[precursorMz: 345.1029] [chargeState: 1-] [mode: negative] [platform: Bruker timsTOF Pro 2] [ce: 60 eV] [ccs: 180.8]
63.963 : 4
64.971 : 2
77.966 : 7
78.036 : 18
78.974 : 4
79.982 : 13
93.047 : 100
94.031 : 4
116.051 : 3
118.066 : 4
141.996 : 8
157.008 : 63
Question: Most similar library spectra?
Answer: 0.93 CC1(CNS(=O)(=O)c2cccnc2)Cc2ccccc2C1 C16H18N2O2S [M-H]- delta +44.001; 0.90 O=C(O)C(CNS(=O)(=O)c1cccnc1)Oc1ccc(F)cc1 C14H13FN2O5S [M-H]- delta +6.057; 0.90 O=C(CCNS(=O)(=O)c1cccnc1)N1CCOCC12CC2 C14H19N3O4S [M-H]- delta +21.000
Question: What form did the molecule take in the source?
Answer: [M-H]-
Question: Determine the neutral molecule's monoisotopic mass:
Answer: 346.1100
Question: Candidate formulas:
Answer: C16H18N4O3S (+0.6 ppm), C17H11FN8 (+3.2 ppm), C10H21Cl2FN6O2 (+4.2 ppm), C23H19ClO (-6.5 ppm), C11H16ClFN8O2 (+9.5 ppm); 88 CHNOPSFCl formulas within 10 ppm
Question: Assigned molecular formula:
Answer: C16H18N4O3S
Question: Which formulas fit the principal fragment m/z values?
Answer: 157.008 C5H5N2O2S-, 141.996 C5H4NO2S-, 93.047 C5H5N2-, 79.982 H2NO2S-, 78.036 C5H4N-
Question: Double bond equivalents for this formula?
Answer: 10
Question: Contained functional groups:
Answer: lactam; sulfonamide; pyridine
Question: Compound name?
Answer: N-{[(2R,3S)-1-methyl-5-oxo-2-(pyridin-3-yl)pyrrolidin-3-yl]methyl}pyridine-3-sulfonamide
Question: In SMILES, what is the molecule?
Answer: CN1C(=O)CC(CNS(=O)(=O)c2cccnc2)C1c1cccnc1
